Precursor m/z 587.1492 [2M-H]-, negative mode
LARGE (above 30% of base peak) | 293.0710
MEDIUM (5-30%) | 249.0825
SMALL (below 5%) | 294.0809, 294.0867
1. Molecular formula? C12H14N4O3S
2. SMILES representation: CCc1cc(C(=O)NCc2nc(C(=O)O)cs2)n(C)n1
3. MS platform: Bruker timsTOF Pro 2
4. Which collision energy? 20 eV
5. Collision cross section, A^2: 232.3
